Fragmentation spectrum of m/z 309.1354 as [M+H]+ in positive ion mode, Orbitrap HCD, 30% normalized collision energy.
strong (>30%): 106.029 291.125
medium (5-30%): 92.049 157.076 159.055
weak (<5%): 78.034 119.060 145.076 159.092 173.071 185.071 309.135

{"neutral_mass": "308.1273", "candidate_formulas": "C11H21ClF4N2O (+0.9 ppm), C17H16N4O2 (+2.6 ppm), C13H24O6S (-4.0 ppm), C14H20ClF3N2 (+4.6 ppm); 20 CHNOPSFCl formulas within 5 ppm", "formula": "C17H16N4O2", "precursor_ion": "C17H17N4O2+", "name": "nifenazone", "smiles": "Cc1c(NC(=O)c2cccnc2)c(=O)n(-c2ccccc2)n1C"}
